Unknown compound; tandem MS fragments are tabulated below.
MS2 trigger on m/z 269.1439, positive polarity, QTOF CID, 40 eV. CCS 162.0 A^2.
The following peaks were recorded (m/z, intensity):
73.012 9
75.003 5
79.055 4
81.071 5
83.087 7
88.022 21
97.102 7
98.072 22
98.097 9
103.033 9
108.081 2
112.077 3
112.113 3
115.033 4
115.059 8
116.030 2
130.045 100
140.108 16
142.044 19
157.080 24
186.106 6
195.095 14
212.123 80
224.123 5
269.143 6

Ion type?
[M+H]+
Suggest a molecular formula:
C12H20N4OS
Suggested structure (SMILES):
CCc1nsc(NC2C(=O)NCC2(CC)CC)n1
Compound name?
4,4-diethyl-3-[(3-ethyl-1,2,4-thiadiazol-5-yl)amino]pyrrolidin-2-one
